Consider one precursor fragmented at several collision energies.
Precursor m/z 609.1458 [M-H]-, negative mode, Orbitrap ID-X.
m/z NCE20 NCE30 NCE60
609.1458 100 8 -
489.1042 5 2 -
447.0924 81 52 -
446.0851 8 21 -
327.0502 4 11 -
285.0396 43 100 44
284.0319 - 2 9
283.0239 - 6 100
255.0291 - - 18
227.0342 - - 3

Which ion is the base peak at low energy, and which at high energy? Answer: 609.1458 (C27H29O16-) and 283.0239 (C15H7O6-), respectively.
- Assign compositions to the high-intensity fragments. 447.0924 C21H19O11-; 446.0851 C21H18O11-; 327.0502 C17H11O7-; 285.0396 C15H9O6-; 283.0239 C15H7O6-; 255.0291 C14H7O5-
- Provide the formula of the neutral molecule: C27H30O16
- Compound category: Phenylpropanoids and polyketides / Flavonoids
- What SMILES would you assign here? O=c1c(OC2OC(CO)C(O)C(O)C2O)c(-c2ccc(O)cc2)oc2cc(OC3OC(CO)C(O)C(O)C3O)cc(O)c12
- What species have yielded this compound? Vicia faba, Trigonella foenum-graecum, Wisteria floribunda, Vicia sepium and 10 more
